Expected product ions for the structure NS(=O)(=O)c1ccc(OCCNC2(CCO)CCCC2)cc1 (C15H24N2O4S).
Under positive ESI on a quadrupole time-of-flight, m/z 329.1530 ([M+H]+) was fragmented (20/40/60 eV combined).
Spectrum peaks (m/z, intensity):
mz:67.0546 int:117 | mz:91.0544 int:25 | mz:93.0702 int:61 | mz:95.0858 int:662 | mz:156.9953 int:38 | mz:200.0376 int:463 | mz:202.0347 int:25 | mz:217.0647 int:999 | mz:219.0625 int:67 | mz:329.1526 int:234
Collision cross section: 180.9
